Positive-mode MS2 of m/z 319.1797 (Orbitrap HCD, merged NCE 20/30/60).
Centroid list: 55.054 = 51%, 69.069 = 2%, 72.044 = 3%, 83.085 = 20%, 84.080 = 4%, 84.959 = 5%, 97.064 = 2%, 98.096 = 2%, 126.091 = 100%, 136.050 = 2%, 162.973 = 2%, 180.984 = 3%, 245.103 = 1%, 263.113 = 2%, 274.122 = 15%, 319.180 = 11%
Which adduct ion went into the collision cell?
[M+H]+
Which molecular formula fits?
C13H26N4O3S
Molecular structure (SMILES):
CC1CCN(C(=O)N2CCN(S(=O)(=O)N(C)C)CC2)CC1
